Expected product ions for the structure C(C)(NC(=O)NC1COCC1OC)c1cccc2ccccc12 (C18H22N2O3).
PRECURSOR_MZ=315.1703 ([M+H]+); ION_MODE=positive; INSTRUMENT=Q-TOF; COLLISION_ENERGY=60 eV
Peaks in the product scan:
**Minor** 71.050 [C4H7O+]
**Moderate** 77.039 [C6H5+],86.061 [C4H8NO+],118.086 [C5H12NO2+],152.062 [C12H8+]
**Major** 115.055,127.055 [C10H7+],128.062 [C10H8+],129.070 [C10H9+],153.070 [C12H9+],154.077 [C12H10+],155.086 [C12H11+]
